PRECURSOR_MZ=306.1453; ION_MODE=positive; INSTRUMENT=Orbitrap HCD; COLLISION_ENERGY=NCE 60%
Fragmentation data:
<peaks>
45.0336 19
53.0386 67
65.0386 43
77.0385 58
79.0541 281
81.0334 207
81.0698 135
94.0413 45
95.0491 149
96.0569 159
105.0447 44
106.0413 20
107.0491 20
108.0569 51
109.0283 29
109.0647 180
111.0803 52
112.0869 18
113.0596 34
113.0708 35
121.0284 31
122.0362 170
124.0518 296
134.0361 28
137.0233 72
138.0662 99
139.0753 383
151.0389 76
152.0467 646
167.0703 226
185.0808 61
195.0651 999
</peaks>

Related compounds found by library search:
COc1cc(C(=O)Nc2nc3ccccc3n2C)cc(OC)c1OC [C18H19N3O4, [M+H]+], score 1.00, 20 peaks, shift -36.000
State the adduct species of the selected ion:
[M+H]+
Predicted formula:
C15H19N3O4
Assign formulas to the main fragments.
195.0651 C10H11O4+; 167.0703 C9H11O3+; 152.0467 C8H8O3+; 139.0753 C8H11O2+; 138.0662 C6H8N3O+; 124.0518 C7H8O2+; 122.0362 C7H6O2+; 109.0647 C7H9O+
Translate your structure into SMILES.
COc1cc(C(=O)Nc2cc(C)nn2C)cc(OC)c1OC
What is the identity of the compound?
N-(1,3-dimethyl-1H-pyrazol-5-yl)-3,4,5-trimethoxybenzamide
